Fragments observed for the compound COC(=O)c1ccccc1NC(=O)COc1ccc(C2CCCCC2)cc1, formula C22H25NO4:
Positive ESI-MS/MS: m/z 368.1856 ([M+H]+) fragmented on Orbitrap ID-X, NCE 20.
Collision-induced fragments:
strong (>30%): 336.159 [C21H22NO3+]
medium (5-30%): 164.070 [C9H10NO2+] 236.071 [C15H10NO2+] 254.081 [C15H12NO3+]
weak (<5%): 318.150 [C21H20NO2+]
